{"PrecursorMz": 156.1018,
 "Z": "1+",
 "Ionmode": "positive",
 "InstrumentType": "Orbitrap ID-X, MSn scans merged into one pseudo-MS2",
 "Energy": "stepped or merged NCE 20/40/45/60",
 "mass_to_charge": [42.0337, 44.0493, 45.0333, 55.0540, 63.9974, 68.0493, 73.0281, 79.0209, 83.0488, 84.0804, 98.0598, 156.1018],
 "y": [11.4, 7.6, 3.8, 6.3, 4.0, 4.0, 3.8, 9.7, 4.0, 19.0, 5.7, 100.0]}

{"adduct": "[M+H]+", "formula": "C8H13NO2", "class": "Oxazinanes / Morpholines", "name": "Scopine", "smiles": "C12OC1C1CC(O)CC2N1C", "reported_from": "Datura stramonium, Anthocercis myosotidea"}
